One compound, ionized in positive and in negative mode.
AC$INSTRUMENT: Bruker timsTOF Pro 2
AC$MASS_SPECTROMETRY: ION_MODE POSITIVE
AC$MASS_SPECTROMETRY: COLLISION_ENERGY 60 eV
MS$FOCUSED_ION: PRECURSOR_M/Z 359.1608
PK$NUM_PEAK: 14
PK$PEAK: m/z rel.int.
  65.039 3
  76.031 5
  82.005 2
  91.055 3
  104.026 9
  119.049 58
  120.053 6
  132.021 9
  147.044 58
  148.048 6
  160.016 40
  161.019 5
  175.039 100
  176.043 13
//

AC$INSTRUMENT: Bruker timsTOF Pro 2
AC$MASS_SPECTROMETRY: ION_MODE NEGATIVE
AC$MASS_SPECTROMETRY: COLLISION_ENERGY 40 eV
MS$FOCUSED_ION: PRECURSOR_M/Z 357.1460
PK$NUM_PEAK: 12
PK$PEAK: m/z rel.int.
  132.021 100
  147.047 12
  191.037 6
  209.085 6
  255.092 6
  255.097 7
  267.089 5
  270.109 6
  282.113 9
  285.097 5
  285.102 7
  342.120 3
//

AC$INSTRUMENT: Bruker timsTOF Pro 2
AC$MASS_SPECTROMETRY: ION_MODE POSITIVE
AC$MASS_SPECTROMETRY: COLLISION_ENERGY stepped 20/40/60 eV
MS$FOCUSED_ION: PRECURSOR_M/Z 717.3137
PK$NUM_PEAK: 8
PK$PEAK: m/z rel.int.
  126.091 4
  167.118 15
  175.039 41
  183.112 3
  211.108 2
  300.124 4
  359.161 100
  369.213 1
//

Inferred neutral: 358.1535 from 359.1608 as [M+H]+, 358.1533 from 357.1460 as [M-H]-, 358.1532 from 717.3137 as [2M+H]+
Empirical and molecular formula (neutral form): C19H22N2O5
For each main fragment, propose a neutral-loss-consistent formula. from the [M-H]- precursor, 282.113 C17H16NO3-; 209.085 C14H11NO-; 132.021 C8H4O2-
What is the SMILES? CNC(=O)C12CCOCC1CN(C(=O)c1coc3ccc(OC)cc13)C2
